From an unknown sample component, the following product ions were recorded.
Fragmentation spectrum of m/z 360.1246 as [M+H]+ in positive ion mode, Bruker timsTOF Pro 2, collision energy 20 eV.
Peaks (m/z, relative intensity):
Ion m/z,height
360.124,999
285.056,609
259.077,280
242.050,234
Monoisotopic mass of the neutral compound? 359.1167
Determine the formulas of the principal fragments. 285.056 C13H15Cl2N2O+; 259.077 C12H17Cl2N2+; 242.050 C12H14Cl2N+
Which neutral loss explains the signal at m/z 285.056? C3H9NO
Formula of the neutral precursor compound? C16H23Cl2N3O2
Notes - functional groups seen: alcohol, tertiary amine, urea, benzene ring, piperidine, aryl chloride
Connectivity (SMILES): CC(CO)NC(=O)NC1CCN(Cc2cc(Cl)cc(Cl)c2)CC1
